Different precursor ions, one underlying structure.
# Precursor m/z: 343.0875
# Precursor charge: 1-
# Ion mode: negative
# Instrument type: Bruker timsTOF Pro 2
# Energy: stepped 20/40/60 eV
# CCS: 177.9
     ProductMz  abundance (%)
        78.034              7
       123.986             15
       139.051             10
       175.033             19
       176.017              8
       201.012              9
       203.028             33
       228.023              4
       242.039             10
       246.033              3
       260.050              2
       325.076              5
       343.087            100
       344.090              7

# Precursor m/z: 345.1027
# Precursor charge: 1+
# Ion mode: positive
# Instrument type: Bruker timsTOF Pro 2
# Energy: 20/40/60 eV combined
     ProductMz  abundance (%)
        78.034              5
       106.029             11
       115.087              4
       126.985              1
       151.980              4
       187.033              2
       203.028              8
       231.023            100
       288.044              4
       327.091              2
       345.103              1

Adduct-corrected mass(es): 344.0948 from 343.0875 as [M-H]-, 344.0954 from 345.1027 as [M+H]+.
Top-ranked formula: C16H16N4O3S. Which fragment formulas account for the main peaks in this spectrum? from the [M+H]+ precursor, 231.023 C11H7N2O2S+, 203.028 C10H7N2OS+, 151.980 C6H2NO2S+, 106.029 C6H4NO+, 78.034 C5H4N+. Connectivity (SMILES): c1cc(C(=O)Nc2ccsc2C(=O)NCC(=O)NC2CC2)ccn1.
